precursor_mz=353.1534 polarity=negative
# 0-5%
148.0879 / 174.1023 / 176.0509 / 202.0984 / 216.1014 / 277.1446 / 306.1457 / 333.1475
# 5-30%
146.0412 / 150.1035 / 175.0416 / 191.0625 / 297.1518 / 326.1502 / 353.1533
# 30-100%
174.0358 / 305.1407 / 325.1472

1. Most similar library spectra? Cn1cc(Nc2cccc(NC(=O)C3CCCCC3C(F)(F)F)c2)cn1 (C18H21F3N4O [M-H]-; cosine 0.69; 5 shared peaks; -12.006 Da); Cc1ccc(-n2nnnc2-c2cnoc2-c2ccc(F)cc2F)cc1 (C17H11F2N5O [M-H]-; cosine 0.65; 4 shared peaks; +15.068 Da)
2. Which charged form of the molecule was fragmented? [M-H]-
3. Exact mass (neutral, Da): 354.1604
4. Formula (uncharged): C18H19FN6O
5. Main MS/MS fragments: 333.1475 C18H17N6O-, 216.1014 C11H12N4O-, 150.1035 C8H12N3-
6. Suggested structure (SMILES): O=C(c1cn(Cc2cccc(F)c2)nn1)N1CCCC(c2ccn[nH]2)C1
7. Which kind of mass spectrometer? Bruker timsTOF Pro 2
8. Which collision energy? 20 eV
9. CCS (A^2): 181.2
